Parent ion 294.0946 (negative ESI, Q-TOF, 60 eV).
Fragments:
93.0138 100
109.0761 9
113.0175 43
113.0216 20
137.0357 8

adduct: [M-H]-
formula: C15H15F2NO3
smiles: C(=O)(O)c1ccc(CN(C)C(C)c2cc(F)ccc2F)o1
